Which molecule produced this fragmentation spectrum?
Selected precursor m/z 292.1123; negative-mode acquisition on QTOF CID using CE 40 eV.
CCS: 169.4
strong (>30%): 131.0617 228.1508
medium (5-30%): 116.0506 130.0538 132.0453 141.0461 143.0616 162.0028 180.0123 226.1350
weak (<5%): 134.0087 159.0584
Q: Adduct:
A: [M-H]-
Q: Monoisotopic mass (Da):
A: 293.1198
Q: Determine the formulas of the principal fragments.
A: 180.0123 C8H6NO2S-; 162.0028 C8H4NOS-; 116.0506 C8H6N-
Q: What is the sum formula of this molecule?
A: C14H19N3O2S
Q: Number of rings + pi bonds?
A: 7
Q: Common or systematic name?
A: 4-cyano-2-methyl-N-[(piperidin-3-yl)methyl]benzene-1-sulfonamide
Q: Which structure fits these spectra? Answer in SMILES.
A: Cc1cc(C#N)ccc1S(=O)(=O)NCC1CCCNC1
